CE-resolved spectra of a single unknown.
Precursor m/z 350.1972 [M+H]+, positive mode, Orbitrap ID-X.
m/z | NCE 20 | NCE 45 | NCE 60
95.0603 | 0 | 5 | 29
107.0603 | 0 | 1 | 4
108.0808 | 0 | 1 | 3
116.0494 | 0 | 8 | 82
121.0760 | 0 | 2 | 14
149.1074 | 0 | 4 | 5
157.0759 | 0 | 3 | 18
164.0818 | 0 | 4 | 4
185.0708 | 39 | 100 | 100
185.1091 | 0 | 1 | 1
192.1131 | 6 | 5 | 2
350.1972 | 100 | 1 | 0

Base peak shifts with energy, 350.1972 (C20H24N5O+) first, then 185.0708 (C11H9N2O+) at the top of the ramp.
Question: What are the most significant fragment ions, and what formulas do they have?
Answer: 185.0708 C11H9N2O+; 157.0759 C10H9N2+; 121.0760 C7H9N2+; 116.0494 C8H6N+; 95.0603 C5H7N2+
Question: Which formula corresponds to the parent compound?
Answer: C20H23N5O
Question: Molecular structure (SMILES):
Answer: Cn1nc(-c2ccccc2)cc1C(=O)N1CCC(c2ccnn2C)CC1
Question: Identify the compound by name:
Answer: 4-(1-methyl-1H-pyrazol-5-yl)-1-(1-methyl-3-phenyl-1H-pyrazole-5-carbonyl)piperidine
